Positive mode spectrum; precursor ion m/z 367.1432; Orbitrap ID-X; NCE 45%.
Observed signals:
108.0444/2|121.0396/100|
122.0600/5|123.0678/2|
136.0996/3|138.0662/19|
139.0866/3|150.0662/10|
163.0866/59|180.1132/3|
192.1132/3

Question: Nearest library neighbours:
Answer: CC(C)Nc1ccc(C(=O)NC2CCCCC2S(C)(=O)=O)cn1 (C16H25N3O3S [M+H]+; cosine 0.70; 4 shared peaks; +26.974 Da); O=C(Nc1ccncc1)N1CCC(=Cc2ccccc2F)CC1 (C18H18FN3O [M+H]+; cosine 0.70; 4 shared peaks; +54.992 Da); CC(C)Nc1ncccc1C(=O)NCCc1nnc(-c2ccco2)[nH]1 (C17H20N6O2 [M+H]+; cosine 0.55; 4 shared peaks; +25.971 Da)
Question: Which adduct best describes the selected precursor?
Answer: [M+H]+
Question: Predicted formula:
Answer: C16H22N4O4S
Question: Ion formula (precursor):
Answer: C16H23N4O4S+
Question: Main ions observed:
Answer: 180.1132 C9H14N3O+; 163.0866 C9H11N2O+; 150.0662 C7H8N3O+; 139.0866 C7H11N2O+; 136.0996 C8H12N2+; 122.0600 C7H8NO+; 121.0396 C6H5N2O+
Question: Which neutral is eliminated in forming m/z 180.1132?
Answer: C7H9NO3S
Question: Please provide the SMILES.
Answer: CC(C)Nc1ccc(C(=O)N2CC3(C2)C(C(N)=O)CCS3(=O)=O)cn1
